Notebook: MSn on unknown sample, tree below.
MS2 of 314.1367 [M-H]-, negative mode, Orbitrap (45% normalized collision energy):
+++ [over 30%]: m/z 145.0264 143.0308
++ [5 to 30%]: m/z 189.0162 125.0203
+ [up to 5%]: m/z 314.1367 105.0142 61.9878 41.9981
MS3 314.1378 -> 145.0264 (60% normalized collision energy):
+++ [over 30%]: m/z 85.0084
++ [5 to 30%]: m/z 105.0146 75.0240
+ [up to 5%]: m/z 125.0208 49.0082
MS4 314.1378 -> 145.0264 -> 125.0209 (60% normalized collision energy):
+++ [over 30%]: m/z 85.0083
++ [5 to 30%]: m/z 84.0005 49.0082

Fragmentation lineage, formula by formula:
C16H19F3NO2- -(C9H15NO2)-> C7H4F3- -(FH)-> C7H3F2-
FORMULA: C16H20F3NO2
SMILES: CC(C)(NC(=O)c1ccc(C(F)F)c(F)c1)C1CCOCC1
